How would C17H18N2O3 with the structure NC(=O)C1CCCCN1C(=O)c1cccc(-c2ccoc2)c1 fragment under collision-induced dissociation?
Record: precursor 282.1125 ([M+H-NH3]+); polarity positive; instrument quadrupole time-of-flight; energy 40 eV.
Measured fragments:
115.0549 627
143.0502 416
161.0589 22
171.0453 999
CCS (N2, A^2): 164.9
